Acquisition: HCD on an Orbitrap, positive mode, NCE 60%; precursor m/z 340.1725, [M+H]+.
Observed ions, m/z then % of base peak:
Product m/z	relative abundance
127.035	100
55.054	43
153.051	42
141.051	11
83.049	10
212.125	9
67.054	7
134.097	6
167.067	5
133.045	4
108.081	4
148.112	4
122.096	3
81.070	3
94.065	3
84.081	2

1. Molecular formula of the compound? C18H23F2NO3
2. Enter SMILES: O=C(C(O)C1(O)CCC1)N1CCC(Cc2cc(F)ccc2F)CC1
3. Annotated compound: 1-{4-[(2,5-difluorophenyl)methyl]piperidin-1-yl}-2-hydroxy-2-(1-hydroxycyclobutyl)ethan-1-one
